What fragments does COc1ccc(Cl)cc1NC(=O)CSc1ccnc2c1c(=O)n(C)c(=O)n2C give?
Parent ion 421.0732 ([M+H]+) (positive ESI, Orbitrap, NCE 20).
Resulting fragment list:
tall [above 30% of base peak]: m/z 222.033 [C9H8N3O2S+]; 236.049; 264.043 [C11H10N3O3S+]; 421.075
medium [5-30%]: m/z 208.072; 347.092
